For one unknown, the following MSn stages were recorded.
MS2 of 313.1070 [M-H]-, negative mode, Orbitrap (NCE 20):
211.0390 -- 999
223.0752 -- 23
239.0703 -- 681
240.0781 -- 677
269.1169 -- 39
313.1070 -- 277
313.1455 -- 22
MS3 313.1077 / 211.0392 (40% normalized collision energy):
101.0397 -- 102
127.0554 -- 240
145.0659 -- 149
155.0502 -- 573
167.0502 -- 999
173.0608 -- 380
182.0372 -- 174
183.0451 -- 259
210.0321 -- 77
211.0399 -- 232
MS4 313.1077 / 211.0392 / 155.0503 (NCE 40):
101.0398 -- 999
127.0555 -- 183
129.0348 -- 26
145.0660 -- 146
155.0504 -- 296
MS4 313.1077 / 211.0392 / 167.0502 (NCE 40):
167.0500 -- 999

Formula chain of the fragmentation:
C18H17O5-, minus C5H10O2 gives C13H7O3-, minus C2O2 gives C11H7O-
C18H17O5-, minus C5H10O2 gives C13H7O3-, minus CO2 gives C12H7O-
FORMULA	C18H18O5
SMILES	CCOc1ccc(C(=O)c2ccccc2C(=O)O)cc1OCC
